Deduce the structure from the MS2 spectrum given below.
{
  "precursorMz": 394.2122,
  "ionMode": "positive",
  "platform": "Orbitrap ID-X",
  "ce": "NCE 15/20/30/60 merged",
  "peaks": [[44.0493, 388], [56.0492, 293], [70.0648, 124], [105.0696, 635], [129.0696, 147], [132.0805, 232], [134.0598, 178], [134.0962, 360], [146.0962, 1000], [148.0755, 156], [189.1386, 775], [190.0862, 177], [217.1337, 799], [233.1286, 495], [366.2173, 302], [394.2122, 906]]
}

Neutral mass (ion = [M+H]+): 394.2122 - 1.0073 = 393.2049 Da.
My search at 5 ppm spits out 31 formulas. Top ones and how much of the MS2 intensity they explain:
C23H27N3O3 -0.8 ppm, 100%
C18H28ClN7O +1.4 ppm, 100%
C17H28N7O2P +1.8 ppm, 100%
C16H27N9OS -2.6 ppm, 100%
C16H24FN9O2 +3.1 ppm, 100%
Parsimony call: C23H27N3O3 (-0.8 ppm, RDBE 12) beats C18H28ClN7O, which covers the fragments equally but needs more heteroatom kinds.
With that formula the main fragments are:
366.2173 C22H28N3O2+, loss of carbon monoxide (CO)
233.1286 C13H17N2O2+, loss of C10H11NO
217.1337 C13H17N2O+, loss of C10H11NO2
189.1386 C12H17N2+, loss of C11H11NO3
146.0962 C10H12N+, loss of C13H16N2O3
134.0962 C9H12N+, loss of C14H16N2O3
105.0696 C8H9+, loss of C15H19N3O3
56.0492 C3H6N+, loss of C20H22N2O3
44.0493 C2H6N+, loss of C21H22N2O3
The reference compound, O=C1NCCCN(CCC(=O)N2CCOc3ccccc32)C1Cc1ccccc1, has the formula C23H27N3O3.
